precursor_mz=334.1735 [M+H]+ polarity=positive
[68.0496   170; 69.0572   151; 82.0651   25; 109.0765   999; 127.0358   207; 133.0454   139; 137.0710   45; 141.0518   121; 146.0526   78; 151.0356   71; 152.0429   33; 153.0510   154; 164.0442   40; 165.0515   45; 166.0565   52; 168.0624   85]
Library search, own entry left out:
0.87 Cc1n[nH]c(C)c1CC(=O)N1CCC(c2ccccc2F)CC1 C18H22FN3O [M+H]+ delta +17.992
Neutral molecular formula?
C18H21F2N3O
What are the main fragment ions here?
168.0624 C9H8F2N+, 153.0510 C9H7F2+, 151.0356 C9H5F2+, 141.0518 C8H7F2+, 127.0358 C7H5F2+, 109.0765 C6H9N2+, 69.0572 C4H7N+, 68.0496 C4H6N+
Anyone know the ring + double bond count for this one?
9
Write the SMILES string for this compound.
CCC1c2cc(F)c(F)cc2CCN1C(=O)Cc1c(C)n[nH]c1C
Name:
2-(3,5-dimethyl-1H-pyrazol-4-yl)-1-(1-ethyl-6,7-difluoro-1,2,3,4-tetrahydroisoquinolin-2-yl)ethan-1-one
MS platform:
Bruker timsTOF Pro 2
CE:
60 eV
CCS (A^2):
186.2
